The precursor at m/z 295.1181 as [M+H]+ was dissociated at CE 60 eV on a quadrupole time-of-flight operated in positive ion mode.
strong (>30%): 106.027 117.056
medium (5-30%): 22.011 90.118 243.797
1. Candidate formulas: C16H14N4O2 (-2.9 ppm), C8H16ClFN8O (-3.9 ppm), C9H19F4N2O2P (-4.1 ppm), C11H20ClFN4S (+9.2 ppm), C12H22O6S (-9.8 ppm); 34 CHNOPSFCl formulas within 10 ppm
2. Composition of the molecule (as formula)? C16H14N4O2
3. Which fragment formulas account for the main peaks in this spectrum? 106.027 C6H4NO+
4. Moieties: amide, benzene ring, pyridine, pyrazole
5. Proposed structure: O=C(NCc1ccnc(Oc2ccccc2)c1)c1cn[nH]c1
